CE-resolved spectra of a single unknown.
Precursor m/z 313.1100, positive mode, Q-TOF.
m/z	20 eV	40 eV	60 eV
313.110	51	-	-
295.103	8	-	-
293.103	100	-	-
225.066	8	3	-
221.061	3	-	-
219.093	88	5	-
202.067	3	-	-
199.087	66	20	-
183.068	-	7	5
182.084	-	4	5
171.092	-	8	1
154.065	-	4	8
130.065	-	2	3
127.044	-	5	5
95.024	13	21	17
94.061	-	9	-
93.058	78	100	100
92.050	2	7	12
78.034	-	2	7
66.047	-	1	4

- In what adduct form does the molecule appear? [M+H]+
- Determine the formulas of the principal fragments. 293.103 C16H13N4O2+, 219.093 C12H12FN2O+, 95.024 C4H3N2O+, 92.050 C6H6N+
- Based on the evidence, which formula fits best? C16H13FN4O2
- Enter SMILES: O=C(Nc1ccc(OCc2ccccn2)c(F)c1)c1cnc[nH]1
- Compound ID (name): N-{3-fluoro-4-[(pyridin-2-yl)methoxy]phenyl}-1H-imidazole-5-carboxamide
